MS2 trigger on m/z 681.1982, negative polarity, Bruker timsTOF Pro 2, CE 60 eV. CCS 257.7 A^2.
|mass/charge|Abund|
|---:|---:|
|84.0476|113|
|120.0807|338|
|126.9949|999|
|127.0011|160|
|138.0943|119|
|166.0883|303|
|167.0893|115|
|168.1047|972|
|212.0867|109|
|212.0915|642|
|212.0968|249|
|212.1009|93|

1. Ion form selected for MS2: [2M-H]-
2. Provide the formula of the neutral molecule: C16H20ClNO5
3. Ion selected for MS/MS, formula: C32H39Cl2N2O10-
4. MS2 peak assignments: 168.1047 C9H14NO2-; 166.0883 C9H12NO2-; 138.0943 C8H12NO-
5. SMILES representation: O=C(O)CN(C(=O)CCOc1ccc(Cl)cc1)C1CCOCC1
